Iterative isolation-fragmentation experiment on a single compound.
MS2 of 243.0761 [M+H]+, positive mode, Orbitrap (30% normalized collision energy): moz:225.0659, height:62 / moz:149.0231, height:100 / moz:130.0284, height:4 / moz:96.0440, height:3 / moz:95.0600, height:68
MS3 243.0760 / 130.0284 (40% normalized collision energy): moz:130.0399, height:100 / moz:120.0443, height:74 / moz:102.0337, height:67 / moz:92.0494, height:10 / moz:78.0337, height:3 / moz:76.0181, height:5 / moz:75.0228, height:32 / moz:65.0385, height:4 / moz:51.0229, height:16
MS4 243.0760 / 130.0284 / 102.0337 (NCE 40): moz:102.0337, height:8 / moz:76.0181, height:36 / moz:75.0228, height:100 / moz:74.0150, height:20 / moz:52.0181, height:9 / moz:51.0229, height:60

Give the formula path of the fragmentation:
C13H11N2O3+, minus C5H7NO2 gives C8H4NO+, minus CO gives C7H4N+
Elemental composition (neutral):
C13H10N2O3
Which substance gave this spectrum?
2-[(pyridin-2-yl)carbamoyl]benzoic acid
Identify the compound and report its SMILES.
O=C(O)c1ccccc1C(=O)Nc1ccccn1
